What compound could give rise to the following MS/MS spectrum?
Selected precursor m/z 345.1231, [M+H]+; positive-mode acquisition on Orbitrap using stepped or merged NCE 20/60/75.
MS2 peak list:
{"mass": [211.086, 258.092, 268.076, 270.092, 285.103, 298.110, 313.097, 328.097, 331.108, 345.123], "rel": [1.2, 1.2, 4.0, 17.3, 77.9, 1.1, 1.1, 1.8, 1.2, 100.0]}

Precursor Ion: C21H17N2O3+
Fragments: 285.103 C19H13N2O+, 270.092 C19H12NO+, 268.076 C19H10NO+
Formula: C21H16N2O3
Name: Rhodamine 123 free base
Smiles: COC(=O)c1ccccc1-c1c2ccc(=N)cc-2oc2cc(N)ccc12
